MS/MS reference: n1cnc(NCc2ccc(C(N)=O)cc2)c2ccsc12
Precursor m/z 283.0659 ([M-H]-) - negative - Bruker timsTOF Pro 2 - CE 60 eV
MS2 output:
1) 74.004 (9)
2) 81.976 (39)
3) 89.015 (100)
4) 107.992 (40)
5) 120.046 (7)
6) 121.995 (24)
7) 135.003 (2)
8) 147.998 (41)
9) 150.013 (4)
Ion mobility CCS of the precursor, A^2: 168.3
